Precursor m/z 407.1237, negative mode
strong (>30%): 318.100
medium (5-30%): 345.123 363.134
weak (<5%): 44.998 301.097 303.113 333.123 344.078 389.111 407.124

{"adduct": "[M-H]-", "neutral_mass": "408.1321", "formula": "C22H20N2O6", "smiles": "CCC1(O)C(=O)OCc2c1cc1n(c2=O)C(OCCO)c2cc3ccccc3nc2-1", "instrument": "Orbitrap ID-X", "collision_energy": "15% (normalized)"}
